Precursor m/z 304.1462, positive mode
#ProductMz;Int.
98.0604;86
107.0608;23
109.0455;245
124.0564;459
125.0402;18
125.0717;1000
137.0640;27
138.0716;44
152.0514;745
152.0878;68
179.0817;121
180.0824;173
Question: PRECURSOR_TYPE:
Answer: [M+H]+
Question: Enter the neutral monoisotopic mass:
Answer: 303.1383
Question: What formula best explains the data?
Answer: C16H18FN3O2
Question: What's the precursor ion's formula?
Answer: C16H19FN3O2+
Question: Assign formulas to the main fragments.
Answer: 180.0824 C10H11FNO+; 179.0817 C9H11N2O2+; 152.0878 C9H11FN+; 152.0514 C8H7FNO+; 138.0716 C8H9FN+; 124.0564 C7H7FN+; 109.0455 C7H6F+
Question: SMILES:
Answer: Cc1ccc(F)cc1NC(=O)CCn1cnc(C)c(C)c1=O
Question: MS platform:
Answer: Bruker timsTOF Pro 2
Question: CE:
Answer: 40 eV
Question: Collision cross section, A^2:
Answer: 174.9
